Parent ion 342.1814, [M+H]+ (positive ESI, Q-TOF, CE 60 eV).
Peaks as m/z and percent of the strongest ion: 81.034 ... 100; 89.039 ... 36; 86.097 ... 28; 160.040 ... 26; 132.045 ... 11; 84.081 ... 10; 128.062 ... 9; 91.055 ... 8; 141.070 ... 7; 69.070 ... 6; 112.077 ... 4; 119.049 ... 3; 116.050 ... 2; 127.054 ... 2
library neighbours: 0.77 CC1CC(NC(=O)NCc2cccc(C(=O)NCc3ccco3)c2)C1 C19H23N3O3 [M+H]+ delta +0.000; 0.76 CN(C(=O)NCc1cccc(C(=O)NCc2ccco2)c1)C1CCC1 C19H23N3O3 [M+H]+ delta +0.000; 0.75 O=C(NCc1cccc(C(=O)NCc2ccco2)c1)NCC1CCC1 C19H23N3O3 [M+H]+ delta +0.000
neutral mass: 341.1739
formula: C19H23N3O3
diagnostic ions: 91.055 = benzyl/tropylium
smiles: CC1CCN(C(=O)NCc2cccc(C(=O)NCc3ccco3)c2)C1
